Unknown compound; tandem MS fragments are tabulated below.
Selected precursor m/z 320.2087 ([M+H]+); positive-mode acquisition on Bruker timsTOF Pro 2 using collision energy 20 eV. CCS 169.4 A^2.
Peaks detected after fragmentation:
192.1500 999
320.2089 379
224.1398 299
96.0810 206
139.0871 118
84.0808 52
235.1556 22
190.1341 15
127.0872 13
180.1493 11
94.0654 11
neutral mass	319.2008
fragments	224.1398 C11H18N3O2+; 192.1500 C11H18N3+; 96.0810 C6H10N+; 84.0808 C5H10N+
formula	C16H25N5O2
groups	methoxy; tertiary amine; pyrrolidine; pyrazole
smiles	COCCc1noc(CN2CCCC2Cn2nc(C)cc2C)n1
